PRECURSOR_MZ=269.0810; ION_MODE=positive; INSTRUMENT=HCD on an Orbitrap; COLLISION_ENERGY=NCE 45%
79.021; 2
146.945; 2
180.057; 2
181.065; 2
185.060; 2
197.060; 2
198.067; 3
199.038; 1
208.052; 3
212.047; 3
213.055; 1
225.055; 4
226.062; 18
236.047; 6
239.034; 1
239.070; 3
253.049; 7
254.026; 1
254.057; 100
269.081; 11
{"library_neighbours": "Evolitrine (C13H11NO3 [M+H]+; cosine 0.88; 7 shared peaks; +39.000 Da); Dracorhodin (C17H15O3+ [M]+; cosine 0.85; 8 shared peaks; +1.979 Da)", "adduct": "[M+H]+", "neutral_mass": "268.0736", "candidate_formulas": "C16H12O4 (+0.6 ppm), C9H12N6O2S (-1.9 ppm), C10H18Cl2N2O2 (-3.0 ppm), C13H13FO5 (-3.6 ppm); 16 CHNOPSFCl formulas within 5 ppm", "formula": "C16H12O4", "precursor_ion": "C16H13O4+", "neutral_losses": "CH3 (a methyl radical) to 254.057; CH2O (formaldehyde) to 239.070", "rdbe": "11", "class": "Benzenoids / Anthracenes", "np_class": "Polyketides; Polycyclic aromatic polyketides", "name": "Rubiadin 1-methyl ether", "smiles": "C1(=O)c2ccccc2C(=O)c2cc(O)c(C)c(OC)c21", "main_family": "Rubiaceae"}
